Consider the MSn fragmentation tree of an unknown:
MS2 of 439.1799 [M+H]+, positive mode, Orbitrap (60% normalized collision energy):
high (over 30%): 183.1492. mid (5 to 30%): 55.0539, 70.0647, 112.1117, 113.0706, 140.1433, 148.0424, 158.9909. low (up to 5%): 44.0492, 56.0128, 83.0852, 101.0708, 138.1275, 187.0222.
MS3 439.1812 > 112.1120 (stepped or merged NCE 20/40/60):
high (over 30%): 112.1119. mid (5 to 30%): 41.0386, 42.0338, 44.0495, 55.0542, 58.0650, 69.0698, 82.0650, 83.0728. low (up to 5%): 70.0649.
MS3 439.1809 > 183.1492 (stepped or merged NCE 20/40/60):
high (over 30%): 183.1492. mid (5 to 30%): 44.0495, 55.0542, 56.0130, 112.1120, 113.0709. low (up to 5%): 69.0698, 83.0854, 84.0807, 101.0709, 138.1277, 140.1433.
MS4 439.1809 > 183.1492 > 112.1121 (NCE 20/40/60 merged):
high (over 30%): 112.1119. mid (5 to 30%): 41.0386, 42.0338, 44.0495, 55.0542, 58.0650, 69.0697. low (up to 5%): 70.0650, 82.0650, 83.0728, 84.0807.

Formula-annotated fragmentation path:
C20H28FN4O4S+ -(C13H14FN3O4S)-> C7H14N+
C20H28FN4O4S+ -(C10H9FN2O3S)-> C10H19N2O+ -(C3H5NO)-> C7H14N+
FORMULA: C20H27FN4O4S
SMILES: CC1CCCN(CCCNC(=O)c2nc(CCS(=O)(=O)c3ccc(F)cc3)no2)C1
NAME: 3-[2-(4-FLUOROBENZENESULFONYL)ETHYL]-N-[3-(3-METHYLPIPERIDIN-1-YL)PROPYL]-1,2,4-OXADIAZOLE-5-CARBOXAMIDE
